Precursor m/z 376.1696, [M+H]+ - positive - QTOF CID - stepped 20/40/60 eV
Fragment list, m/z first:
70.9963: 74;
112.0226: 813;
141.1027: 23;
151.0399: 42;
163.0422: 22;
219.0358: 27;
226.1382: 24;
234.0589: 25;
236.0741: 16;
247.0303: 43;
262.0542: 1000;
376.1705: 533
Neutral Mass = 375.1617
Formula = C19H25N3O3S
Smiles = O(C)c1cc(C(=O)N2CCC(CNC)C2)ccc1OCc1csc(C)n1
